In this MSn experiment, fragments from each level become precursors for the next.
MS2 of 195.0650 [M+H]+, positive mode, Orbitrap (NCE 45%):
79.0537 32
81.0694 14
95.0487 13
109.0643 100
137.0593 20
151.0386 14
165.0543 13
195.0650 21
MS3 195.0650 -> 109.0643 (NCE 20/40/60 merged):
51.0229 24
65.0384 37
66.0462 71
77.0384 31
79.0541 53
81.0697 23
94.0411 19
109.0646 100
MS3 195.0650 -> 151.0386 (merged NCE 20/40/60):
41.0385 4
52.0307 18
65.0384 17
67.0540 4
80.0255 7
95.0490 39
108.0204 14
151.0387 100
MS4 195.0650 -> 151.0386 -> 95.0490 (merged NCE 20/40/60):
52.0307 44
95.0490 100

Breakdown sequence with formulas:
C10H11O4+ -(C3H2O3)-> C7H9O+
C10H11O4+ -(C2H4O)-> C8H7O3+ -(C2O2)-> C6H7O+
{"formula": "C10H10O4", "class": "Isocoumarans", "np_class": "Polyketides / Cyclic polyketides / Phthalide derivatives", "smiles": "COc1cc2c(c(OC)c1)C(=O)OC2", "name": "5,7-Dimethoxyphthalide", "reported_from": "Helichrysum italicum"}
